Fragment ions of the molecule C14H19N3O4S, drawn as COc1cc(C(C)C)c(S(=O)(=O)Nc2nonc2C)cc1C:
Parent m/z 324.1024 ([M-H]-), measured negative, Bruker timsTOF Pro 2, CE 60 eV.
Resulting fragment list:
133.0665 999
149.0602 514
147.0810 482
148.0884 429
228.0464 409
164.0845 402
133.1019 218
106.0419 179
79.9584 176
63.9634 142
211.0431 140
132.0576 115
173.0703 113
188.0950 90
134.0366 90
252.0569 81
237.0351 72
80.9659 59
213.0240 53
185.0272 52
Collision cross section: 175.7
